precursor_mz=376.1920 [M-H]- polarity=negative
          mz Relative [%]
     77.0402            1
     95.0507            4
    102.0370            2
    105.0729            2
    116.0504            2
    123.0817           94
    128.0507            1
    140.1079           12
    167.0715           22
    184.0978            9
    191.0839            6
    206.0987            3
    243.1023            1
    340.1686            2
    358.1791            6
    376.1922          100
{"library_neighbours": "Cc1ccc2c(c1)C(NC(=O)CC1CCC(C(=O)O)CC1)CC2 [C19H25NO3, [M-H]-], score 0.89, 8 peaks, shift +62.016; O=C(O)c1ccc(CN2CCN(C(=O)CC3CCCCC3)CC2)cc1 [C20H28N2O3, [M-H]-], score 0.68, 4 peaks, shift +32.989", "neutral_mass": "377.1991", "formula": "C24H27NO3", "precursor_ion": "C24H26NO3-", "neutral_losses": "H2O (water) to 358.1791", "smiles": "O=C(O)C1CCC(CC(=O)N2Cc3ccccc3CC2c2ccccc2)CC1", "instrument": "Bruker timsTOF Pro 2", "collision_energy": "40 eV", "ccs": "193.3"}
